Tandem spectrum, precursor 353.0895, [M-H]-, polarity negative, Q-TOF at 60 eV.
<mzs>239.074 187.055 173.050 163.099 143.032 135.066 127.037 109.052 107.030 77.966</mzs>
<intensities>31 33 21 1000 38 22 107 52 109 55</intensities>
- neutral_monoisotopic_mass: 354.0962
- Precursor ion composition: C15H15F2N4O2S-
- m/z 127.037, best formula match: C7H5F2-
- Molecular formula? C15H16F2N4O2S
- Ring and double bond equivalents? 9
- Output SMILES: Cc1cc(F)c(S(=O)(=O)Nc2cncc(N3CCCC3)n2)cc1F
